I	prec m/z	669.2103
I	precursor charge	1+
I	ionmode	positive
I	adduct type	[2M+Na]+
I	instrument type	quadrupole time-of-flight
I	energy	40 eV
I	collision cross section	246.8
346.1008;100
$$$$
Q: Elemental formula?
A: C15H18FN3O2S
